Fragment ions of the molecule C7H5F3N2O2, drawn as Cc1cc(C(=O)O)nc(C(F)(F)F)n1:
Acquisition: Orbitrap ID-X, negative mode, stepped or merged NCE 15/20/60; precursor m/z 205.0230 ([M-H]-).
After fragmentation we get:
x=205.0232 y=17 (C7H4F3N2O2-), x=161.0330 y=100 (C6H4F3N2-), x=120.0064 y=3, x=111.0248 y=9, x=91.0298 y=6 (C5H3N2-), x=68.9953 y=37 (CF3-), x=64.0188 y=11
